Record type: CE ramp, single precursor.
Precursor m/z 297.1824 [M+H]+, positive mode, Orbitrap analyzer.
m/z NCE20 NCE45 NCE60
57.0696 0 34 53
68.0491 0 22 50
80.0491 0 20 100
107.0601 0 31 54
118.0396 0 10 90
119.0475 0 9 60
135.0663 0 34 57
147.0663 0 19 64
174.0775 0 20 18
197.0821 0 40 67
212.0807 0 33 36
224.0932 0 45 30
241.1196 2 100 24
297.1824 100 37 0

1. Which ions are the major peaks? 241.1196 C12H13N6+; 224.0932 C12H10N5+; 212.0807 C10H8N6+; 135.0663 C6H7N4+; 119.0475 C6H5N3+; 118.0396 C6H4N3+; 107.0601 C6H7N2+; 57.0696 C4H9+
2. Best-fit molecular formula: C16H20N6
3. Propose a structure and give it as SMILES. C(C(C)C)n1ncc(Nc2ncnc3[nH]ccc23)c1C1CC1
